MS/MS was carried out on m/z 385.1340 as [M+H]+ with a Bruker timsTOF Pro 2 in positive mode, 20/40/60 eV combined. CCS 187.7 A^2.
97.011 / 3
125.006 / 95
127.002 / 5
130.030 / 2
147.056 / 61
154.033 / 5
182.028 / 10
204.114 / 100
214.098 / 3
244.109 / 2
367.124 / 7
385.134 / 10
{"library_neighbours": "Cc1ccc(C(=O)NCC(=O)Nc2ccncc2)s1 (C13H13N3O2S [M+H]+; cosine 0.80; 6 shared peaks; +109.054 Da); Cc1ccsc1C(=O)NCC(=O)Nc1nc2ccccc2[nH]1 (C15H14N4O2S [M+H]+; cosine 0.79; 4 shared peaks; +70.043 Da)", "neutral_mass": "384.1256", "candidate_formulas": "C19H20N4O3S (+2.9 ppm), C16H22ClFN6S (-8.3 ppm), C15H22ClN6O2P (+9.6 ppm); 133 CHNOPSFCl formulas within 10 ppm", "formula": "C19H20N4O3S", "fragments": "367.124 C19H19N4O2S+, 204.114 C11H14N3O+, 182.028 C8H8NO2S+, 154.033 C7H8NOS+, 147.056 C8H7N2O+, 125.006 C6H5OS+, 97.011 C5H5S+", "neutral_losses": "H2O (water) to 367.124", "smiles": "C(=O)(NCC(=O)N(CC)Cc1nc2ccccc2c(=O)[nH]1)c1ccc(C)s1"}
